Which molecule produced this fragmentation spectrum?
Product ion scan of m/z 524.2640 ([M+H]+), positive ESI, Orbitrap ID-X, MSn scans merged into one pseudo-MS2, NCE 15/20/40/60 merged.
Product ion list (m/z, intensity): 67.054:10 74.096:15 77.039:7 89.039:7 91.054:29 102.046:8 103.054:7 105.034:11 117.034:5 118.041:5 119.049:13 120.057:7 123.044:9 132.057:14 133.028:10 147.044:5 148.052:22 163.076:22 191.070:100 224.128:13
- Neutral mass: 523.2570
- Precursor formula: C30H38NO7+
- What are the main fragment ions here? 224.128 C12H18NO3+; 191.070 C11H11O3+; 163.076 C10H11O2+; 148.052 C9H8O2+; 132.057 C9H8O+; 119.049 C8H7O+; 91.054 C7H7+; 74.096 C4H12N+
- Peak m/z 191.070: C11H11O3+
- Interpret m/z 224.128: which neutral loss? C18H20O4
- Which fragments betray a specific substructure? 91.054 = benzyl/tropylium
- Which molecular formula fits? C30H37NO7
- In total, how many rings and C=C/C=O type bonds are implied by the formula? 13
- Present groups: amide; ketone; methoxy; benzene ring
- Propose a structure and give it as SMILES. CCN(CC)C(=O)CC(C)(C(=O)C=Cc1ccc(OC)c(OC)c1)C(=O)C=Cc1ccc(OC)c(OC)c1
- What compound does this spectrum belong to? TML-6
